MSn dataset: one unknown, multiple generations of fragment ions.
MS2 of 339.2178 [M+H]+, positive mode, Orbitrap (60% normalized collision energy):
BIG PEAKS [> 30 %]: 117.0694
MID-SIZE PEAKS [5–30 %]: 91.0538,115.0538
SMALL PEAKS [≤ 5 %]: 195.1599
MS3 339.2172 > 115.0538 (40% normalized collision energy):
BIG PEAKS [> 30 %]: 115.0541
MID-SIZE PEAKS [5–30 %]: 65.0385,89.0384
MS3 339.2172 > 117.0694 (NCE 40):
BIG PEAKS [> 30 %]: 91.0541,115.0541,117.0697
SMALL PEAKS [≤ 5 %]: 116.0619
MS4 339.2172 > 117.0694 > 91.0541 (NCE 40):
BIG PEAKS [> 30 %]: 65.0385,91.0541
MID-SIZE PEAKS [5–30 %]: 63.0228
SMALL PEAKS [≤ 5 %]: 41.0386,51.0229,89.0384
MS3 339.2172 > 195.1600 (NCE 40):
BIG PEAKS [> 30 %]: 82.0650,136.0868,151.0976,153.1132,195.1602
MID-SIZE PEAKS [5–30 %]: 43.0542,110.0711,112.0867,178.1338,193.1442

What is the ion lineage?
C20H27N4O+ -(C11H20N4O)-> C9H7+
C20H27N4O+ -(C11H18N4O)-> C9H9+ -(C2H2)-> C7H7+
C20H27N4O+ -(C10H8O)-> C10H19N4+
1. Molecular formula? C20H26N4O
2. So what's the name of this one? 1-(1-PHENYLCYCLOPROPANECARBONYL)-4-(4-PROPYL-4H-1,2,4-TRIAZOL-3-YL)PIPERIDINE
3. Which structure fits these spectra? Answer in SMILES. CCCn1cnnc1C1CCN(C(=O)C2(c3ccccc3)CC2)CC1
